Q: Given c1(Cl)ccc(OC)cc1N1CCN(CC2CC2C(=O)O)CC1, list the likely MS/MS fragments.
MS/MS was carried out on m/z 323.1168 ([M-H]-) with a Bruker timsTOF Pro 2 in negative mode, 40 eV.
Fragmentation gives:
mz: 323.116, int: 100
mz: 154.007, int: 91
mz: 156.022, int: 62
mz: 140.999, int: 35
mz: 96.082, int: 13
mz: 174.081, int: 11
mz: 279.129, int: 5
mz: 181.032, int: 4
mz: 182.040, int: 4
mz: 244.138, int: 4
mz: 144.046, int: 4
mz: 291.092, int: 4
mz: 172.064, int: 4
mz: 118.031, int: 4
mz: 105.021, int: 3
Collision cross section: 172.7
